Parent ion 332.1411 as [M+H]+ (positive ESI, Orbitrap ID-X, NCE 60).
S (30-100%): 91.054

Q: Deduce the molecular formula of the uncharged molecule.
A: C19H22ClNO2
Q: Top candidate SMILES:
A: Clc1cc(CNCC2CCCO2)ccc1OCc1ccccc1
